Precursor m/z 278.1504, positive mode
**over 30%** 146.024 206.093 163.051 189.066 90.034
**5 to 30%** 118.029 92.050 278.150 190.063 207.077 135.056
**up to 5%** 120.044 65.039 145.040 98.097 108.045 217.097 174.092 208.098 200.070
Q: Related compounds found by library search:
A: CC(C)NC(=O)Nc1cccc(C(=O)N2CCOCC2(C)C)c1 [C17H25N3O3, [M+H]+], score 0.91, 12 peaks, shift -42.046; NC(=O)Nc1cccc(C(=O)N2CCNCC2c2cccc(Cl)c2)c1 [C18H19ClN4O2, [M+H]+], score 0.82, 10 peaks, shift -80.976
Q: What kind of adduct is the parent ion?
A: [M+H]+
Q: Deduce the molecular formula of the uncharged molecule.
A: C14H19N3O3
Q: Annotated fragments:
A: 206.093 C10H12N3O2+; 189.066 C10H9N2O2+; 163.051 C8H7N2O2+; 146.024 C8H4NO2+; 90.034 C6H4N+
Q: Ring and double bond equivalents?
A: 7
Q: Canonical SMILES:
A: CC1(C)COCCN1C(=O)c1cccc(NC(N)=O)c1
Q: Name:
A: [3-(3,3-dimethylmorpholine-4-carbonyl)phenyl]urea
Q: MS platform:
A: Bruker timsTOF Pro 2
Q: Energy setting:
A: stepped 20/40/60 eV
Q: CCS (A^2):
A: 164.0
